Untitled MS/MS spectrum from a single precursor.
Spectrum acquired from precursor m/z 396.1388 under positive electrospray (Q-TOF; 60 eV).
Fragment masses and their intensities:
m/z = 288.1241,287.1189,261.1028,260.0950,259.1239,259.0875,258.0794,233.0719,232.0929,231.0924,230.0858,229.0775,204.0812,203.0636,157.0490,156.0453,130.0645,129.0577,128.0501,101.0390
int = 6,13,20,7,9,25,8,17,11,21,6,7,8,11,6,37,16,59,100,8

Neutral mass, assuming [M+H]+: 396.1388 - 1.0073 = 395.1315 Da.
The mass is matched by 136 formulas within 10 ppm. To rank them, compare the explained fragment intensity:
C16H16F3N7O2 -0.6 ppm, 100%
C19H15F2N7O +2.3 ppm, 100%
C21H21N3O3S +2.9 ppm, 100%
Both C21H21N3O3S and C16H16F3N7O2 account for the product ions equally. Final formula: C21H21N3O3S (+2.9 ppm, RDBE 13).
Can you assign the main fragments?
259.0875 C17H11N2O+, loss of C4H11NO2S
231.0924 C16H11N2+, loss of C5H11NO3S
156.0453 C10H6NO+, loss of C11H16N2O2S
129.0577 C9H7N+, loss of C12H15N2O3S
128.0501 C9H6N+, loss of C12H16N2O3S
Pieces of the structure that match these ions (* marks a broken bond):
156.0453 *C(=O)c1ccnc2ccccc12
129.0577 *c1ccnc2ccccc12
128.0501 *c1ccnc2ccccc12
The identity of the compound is CN(C)S(=O)(=O)c1ccc2c(c1)N(C(=O)c1ccnc3ccccc13)CCC2, formula C21H21N3O3S.
